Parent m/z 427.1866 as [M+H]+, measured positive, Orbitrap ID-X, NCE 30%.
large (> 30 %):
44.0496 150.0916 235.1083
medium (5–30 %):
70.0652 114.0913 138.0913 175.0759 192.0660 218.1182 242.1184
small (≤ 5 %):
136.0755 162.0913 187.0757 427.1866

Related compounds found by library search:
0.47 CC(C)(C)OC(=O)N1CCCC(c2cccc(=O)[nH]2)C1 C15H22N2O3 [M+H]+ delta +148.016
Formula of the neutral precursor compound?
C23H26N2O6
Structure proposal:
O1COc2cc(C3(O)CCN(CC4CN(c5ccc(OC)cc5)C(=O)O4)CC3)ccc21
Molecule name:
Panamesine
